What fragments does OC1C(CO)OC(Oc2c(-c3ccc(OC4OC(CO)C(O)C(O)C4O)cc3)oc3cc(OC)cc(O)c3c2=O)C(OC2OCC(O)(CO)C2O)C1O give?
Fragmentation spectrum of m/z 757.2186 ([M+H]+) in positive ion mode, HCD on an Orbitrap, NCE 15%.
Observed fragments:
"115.0383","4" "C5H7O3+" / "133.0488","5" "C5H9O4+" / "301.0706","32" "C16H13O6+" / "463.1225","100" "C22H23O11+"
